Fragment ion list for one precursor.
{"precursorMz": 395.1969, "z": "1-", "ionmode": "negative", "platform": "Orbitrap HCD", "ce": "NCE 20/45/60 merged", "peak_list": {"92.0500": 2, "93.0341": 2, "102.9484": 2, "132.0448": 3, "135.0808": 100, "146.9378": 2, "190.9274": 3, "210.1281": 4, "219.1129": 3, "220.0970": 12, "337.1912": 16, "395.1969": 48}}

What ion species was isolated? [M-H]-. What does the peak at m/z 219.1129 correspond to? C12H15N2O2-. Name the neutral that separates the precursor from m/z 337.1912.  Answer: C2H2O2. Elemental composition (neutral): C23H28N2O4. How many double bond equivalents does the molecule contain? 11. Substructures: amide, benzene ring. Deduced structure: CC(C)c1ccccc1OCC(=O)Nc1ccc(C(=O)NCC2CCCO2)cc1.
